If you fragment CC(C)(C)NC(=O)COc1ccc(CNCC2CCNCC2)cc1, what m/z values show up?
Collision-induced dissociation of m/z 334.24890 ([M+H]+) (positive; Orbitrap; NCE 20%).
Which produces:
high (30-100%): 220.13327 | mid (5-30%): 98.09628, 114.09124, 334.24875
